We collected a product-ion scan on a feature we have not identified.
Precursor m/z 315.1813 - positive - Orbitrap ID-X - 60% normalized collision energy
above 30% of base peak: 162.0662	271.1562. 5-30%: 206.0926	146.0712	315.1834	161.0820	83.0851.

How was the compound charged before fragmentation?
[M+H]+
exact_mass_neutral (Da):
314.1743
Write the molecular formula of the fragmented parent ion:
C17H23N4O2+
Deduce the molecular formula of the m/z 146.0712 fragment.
C8H8N3+
Assigned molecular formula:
C17H22N4O2
Functional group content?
aniline nitrogen; pyridine; morpholine
Enter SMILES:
c1cc(-c2noc(C3CCCCC3)n2)cc(N2CCOCC2)n1
Common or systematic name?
4-[4-(5-CYCLOHEXYL-1,2,4-OXADIAZOL-3-YL)PYRIDIN-2-YL]MORPHOLINE
